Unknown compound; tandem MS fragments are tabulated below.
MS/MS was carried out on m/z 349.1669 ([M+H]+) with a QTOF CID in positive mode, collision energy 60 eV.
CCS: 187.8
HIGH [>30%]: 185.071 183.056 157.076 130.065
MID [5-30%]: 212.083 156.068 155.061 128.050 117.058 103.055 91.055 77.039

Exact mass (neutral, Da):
348.1586
What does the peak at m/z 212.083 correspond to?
C12H10N3O+
How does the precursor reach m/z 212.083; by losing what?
C8H11NO
Telltale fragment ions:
77.039 = phenyl
Best-fit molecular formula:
C20H20N4O2
Structure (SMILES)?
O=C1c2cnn(-c3ccccc3)c2CN1CC(=O)N1C2C=CCC1CC2
